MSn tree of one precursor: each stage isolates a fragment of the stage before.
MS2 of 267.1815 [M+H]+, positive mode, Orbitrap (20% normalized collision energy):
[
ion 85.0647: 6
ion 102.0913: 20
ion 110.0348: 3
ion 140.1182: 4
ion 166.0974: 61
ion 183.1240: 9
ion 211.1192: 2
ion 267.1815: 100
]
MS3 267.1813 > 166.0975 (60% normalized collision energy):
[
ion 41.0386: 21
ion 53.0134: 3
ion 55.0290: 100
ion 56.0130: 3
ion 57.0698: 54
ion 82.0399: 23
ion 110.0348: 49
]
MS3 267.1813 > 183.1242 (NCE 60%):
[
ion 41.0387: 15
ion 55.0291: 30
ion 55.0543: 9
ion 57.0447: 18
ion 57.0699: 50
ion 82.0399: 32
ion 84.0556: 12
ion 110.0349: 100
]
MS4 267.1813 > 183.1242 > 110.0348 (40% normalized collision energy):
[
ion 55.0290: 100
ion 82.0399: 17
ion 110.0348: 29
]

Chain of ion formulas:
C13H23N4O2+ -(C5H11NO)-> C8H12N3O+
C13H23N4O2+ -(C5H8O)-> C8H15N4O+ -(C4H11N)-> C4H4N3O+
{"formula": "C13H22N4O2", "name": "1-(3-methyloxolan-3-yl)-3-[1-(2-methylpropyl)-1H-pyrazol-4-yl]urea", "smiles": "CC(C)Cn1cc(NC(=O)NC2(C)CCOC2)cn1"}
